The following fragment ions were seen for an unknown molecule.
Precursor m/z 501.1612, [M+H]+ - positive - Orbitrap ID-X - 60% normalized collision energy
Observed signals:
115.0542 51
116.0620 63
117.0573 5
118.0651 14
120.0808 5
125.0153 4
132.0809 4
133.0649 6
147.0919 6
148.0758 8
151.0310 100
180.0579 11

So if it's [M+H]+, the molecule itself is 501.1612 - 1.0073 = 500.1539 Da.
Of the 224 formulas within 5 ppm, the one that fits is C26H29ClN2O4S (+0.5 ppm, RDBE 13).
Taking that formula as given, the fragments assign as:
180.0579 C10H11ClN+, loss of C16H19NO4S
151.0310 C9H8Cl+, loss of C17H22N2O4S
148.0758 C9H10NO+, loss of C17H20ClNO3S
133.0649 C9H9O+, loss of C17H21ClN2O3S
118.0651 C8H8N+, loss of C18H22ClNO4S
116.0620 C9H8+, loss of C17H22ClN2O4S
115.0542 C9H7+, loss of C17H23ClN2O4S
Parts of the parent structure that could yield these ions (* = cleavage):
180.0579 *N(C)CC=Cc1ccc(Cl)cc1
151.0310 *CC=Cc1ccc(Cl)cc1
148.0758 *Cc1ccccc1N(*)CCO
118.0651 *c1ccccc1CN(*)C
What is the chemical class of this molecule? Benzene and substituted derivatives / Sulfanilides
Taken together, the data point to kn-93 (C26H29ClN2O4S; COc1ccc(S(=O)(=O)N(CCO)c2ccccc2CN(C)CC=Cc2ccc(Cl)cc2)cc1).
